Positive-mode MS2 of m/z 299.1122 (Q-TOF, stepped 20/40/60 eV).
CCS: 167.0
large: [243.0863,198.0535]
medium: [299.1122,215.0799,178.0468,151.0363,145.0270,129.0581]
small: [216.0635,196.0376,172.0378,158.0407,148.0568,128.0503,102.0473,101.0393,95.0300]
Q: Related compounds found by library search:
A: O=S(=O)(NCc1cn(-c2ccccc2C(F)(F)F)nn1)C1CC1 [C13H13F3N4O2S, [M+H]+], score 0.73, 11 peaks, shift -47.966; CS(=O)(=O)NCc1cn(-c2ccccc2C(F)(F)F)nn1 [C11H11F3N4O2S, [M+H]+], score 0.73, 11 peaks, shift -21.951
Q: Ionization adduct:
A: [M+H]+
Q: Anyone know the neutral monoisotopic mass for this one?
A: 298.1041
Q: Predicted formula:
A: C13H13F3N4O
Q: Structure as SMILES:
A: CCC(=O)NCc1cn(-c2cccc(C(F)(F)F)c2)nn1
